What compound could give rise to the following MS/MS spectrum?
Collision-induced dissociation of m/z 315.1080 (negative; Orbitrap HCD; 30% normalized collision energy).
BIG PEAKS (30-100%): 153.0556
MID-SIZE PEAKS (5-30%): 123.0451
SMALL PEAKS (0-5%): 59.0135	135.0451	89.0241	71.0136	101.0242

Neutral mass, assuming [M-H]-: 315.1080 + 1.0073 = 316.1153 Da.
Even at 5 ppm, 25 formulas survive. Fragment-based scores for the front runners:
C14H20O8 -1.7 ppm, 100%
C10H16F4N4O3 -1.8 ppm, 98%
C15H21FO4S +2.6 ppm, 100%
C9H17N8O3P -2.7 ppm, 100%
C15H24O3S2 -4.5 ppm, 100%
Result: C14H20O8 (-1.7 ppm, RDBE 5). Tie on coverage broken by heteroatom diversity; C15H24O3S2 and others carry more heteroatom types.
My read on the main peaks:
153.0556 C8H9O3-, loss of an anhydrohexose (C6H10O5)
123.0451 C7H7O2-, loss of C7H12O6
Structural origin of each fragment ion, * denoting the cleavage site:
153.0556 *Oc1ccc(CCO)cc1O
123.0451 *Cc1ccc(O*)c(O)c1
Natural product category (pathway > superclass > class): Shikimates and Phenylpropanoids > Phenylethanoids (C6-C2) > Phenylethanoids
Natural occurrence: Olea europaea
Matched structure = 2-Hydroxy-4-(2-hydroxyethyl)phenyl-beta-D-glucopyranoside, C14H20O8, OCCc1ccc(OC2OC(CO)C(O)C(O)C2O)c(O)c1
